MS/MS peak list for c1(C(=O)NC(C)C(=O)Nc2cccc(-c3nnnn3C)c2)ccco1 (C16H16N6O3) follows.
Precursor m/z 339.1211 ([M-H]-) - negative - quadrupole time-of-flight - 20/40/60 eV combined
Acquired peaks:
> (339.122,1.000) [C16H15N6O3-]
> (243.089,0.170)
> (174.079,0.364) [C8H8N5-]
> (164.035,0.258) [C8H6NO3-]
> (158.036,0.283)
> (146.073,0.242)
> (131.050,0.783) [C9H7O-]
> (117.046,0.218)
